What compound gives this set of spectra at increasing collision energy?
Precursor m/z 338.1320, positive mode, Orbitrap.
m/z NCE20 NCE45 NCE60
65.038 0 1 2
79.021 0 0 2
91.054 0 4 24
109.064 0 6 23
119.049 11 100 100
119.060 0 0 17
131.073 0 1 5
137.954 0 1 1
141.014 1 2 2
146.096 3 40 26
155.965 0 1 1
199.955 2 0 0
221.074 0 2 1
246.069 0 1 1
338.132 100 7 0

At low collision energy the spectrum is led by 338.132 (C19H20N3OS+); at high energy, 119.049 (C8H7O+) takes over.
- Which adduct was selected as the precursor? [M+H]+
- Assign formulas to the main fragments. 119.049 C8H7O+, 91.054 C7H7+
- Formula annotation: C19H19N3OS
- In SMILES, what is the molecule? c1c(C)cccc1C(=O)Nc1nnc(-c2c(C)cc(C)cc2C)s1
- Annotated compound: 3-methyl-N-[5-(2,4,6-trimethylphenyl)-1,3,4-thiadiazol-2-yl]benzamide
